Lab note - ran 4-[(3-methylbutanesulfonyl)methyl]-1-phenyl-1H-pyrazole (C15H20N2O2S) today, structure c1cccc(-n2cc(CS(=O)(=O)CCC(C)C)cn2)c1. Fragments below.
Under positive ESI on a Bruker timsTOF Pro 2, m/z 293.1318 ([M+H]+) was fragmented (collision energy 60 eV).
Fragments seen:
- small peaks (0-5%): 156.068 [C10H8N2+], 140.050 [C10H6N+], 128.050 [C9H6N+], 117.058, 104.051
- mid-size peaks (5-30%): 157.076 [C10H9N2+], 103.054, 81.045 [C4H5N2+], 77.039 [C6H5+]
- big peaks (30-100%): 130.066
CCS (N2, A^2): 176.2
